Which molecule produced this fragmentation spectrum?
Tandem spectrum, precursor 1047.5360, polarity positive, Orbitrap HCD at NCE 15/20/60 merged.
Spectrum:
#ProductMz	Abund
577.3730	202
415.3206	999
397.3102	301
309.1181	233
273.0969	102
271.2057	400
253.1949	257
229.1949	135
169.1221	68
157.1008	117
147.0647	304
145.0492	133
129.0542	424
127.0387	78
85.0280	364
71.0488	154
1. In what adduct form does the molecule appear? [M+H]+
2. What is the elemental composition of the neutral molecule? C51H82O22
3. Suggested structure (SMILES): CC1=C(CCC(C)COC2OC(CO)C(O)C(O)C2O)OC2CC3C4CC=C5CC(OC6OC(CO)C(O)C(OC7OC(CO)C(O)C(O)C7O)C6OC6OC(C)C(O)C(O)C6O)CCC5(C)C4CCC3(C)C12
4. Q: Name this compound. Pseudoprotogracillin
